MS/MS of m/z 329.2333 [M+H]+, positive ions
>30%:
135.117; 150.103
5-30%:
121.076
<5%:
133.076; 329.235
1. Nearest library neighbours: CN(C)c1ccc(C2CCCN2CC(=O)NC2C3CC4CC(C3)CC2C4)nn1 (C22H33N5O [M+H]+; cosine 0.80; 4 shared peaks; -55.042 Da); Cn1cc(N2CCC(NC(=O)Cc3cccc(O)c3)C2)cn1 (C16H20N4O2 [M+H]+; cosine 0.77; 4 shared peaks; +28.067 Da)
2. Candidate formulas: C19H28N4O (-0.9 ppm), C18H32O5 (+3.2 ppm), C12H25FN10 (+3.8 ppm); 8 CHNOPSFCl formulas within 5 ppm
3. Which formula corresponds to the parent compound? C19H28N4O
4. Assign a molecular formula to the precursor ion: C19H29N4O+
5. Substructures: amide, tertiary amine, pyrrolidine, pyrazole
6. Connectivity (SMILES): O=C(CN1CCCC1c1ccn[nH]1)NC1C2CC3CC(C2)CC1C3
7. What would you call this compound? N-(adamantan-2-yl)-2-[2-(1H-pyrazol-5-yl)pyrrolidin-1-yl]acetamide
8. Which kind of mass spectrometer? Orbitrap ID-X
9. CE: NCE 45%
